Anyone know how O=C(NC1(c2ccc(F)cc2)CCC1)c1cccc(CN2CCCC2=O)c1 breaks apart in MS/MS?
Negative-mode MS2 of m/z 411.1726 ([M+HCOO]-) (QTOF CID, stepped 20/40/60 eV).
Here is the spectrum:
strong (>30%): 337.1368 365.1682
medium (5-30%): 216.1038
weak (<5%): 84.0454 133.0657 162.0375 174.0930
CCS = 201.7
